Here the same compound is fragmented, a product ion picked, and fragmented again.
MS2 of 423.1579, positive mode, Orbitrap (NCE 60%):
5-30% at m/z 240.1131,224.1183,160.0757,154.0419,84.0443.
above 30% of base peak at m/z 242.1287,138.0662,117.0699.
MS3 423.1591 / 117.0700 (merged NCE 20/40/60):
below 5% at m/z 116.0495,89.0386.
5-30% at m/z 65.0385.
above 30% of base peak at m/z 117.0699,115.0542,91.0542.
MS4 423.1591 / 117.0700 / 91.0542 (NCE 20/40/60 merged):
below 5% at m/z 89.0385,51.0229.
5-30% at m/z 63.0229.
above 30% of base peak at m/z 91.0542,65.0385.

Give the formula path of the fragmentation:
C23H24ClN4O2+, minus C14H15ClN4O2 gives C9H9+, minus C2H2 gives C7H7+
Question: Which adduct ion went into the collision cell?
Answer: [M+H]+
Question: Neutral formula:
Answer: C23H23ClN4O2
Question: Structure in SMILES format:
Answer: Cc1ccc(NC(=O)COc2cc(C)nc(N3CCc4ccccc4C3)n2)c(Cl)c1
